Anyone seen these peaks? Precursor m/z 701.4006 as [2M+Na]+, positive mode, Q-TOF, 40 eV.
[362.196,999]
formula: C19H25N5O
precursor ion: C38H50N10NaO2+
